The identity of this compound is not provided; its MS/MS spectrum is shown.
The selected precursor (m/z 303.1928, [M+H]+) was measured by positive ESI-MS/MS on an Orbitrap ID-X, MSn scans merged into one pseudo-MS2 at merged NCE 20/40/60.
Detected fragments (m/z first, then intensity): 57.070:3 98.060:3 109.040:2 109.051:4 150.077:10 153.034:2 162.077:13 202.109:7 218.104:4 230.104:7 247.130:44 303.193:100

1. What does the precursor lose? C4H8 (butene) to 247.130
2. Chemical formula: C15H22N6O
3. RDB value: 8
4. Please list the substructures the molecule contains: amide, pyrrolidine, pyrimidine
5. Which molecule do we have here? N-tert-butyl-1-{5-methyl-[1,2,4]triazolo[1,5-a]pyrimidin-7-yl}pyrrolidine-3-carboxamide
6. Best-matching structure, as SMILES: c1(N2CCC(C(=O)NC(C)(C)C)C2)cc(C)nc2ncnn12
